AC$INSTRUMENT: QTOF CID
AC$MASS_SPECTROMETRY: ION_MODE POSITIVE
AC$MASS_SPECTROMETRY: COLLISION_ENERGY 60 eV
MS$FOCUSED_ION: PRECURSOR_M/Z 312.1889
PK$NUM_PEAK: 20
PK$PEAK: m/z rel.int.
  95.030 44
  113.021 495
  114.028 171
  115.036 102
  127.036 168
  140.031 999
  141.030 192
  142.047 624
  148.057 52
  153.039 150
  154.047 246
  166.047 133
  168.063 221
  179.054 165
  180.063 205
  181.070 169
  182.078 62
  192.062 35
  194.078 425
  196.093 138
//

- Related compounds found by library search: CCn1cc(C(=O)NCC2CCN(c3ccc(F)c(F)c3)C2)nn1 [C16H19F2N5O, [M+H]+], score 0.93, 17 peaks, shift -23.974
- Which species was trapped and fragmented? [M+H]+
- Neutral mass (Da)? 311.1809
- What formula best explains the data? C16H23F2N3O
- Main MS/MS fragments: 194.078 C11H10F2N+; 180.063 C10H8F2N+; 168.063 C9H8F2N+; 154.047 C8H6F2N+; 142.047 C7H6F2N+; 140.031 C7H4F2N+; 114.028 C6H4F2+; 113.021 C6H3F2+
- Resolved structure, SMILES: CCC(C)NC(=O)NCC1CCN(c2ccc(F)c(F)c2)C1
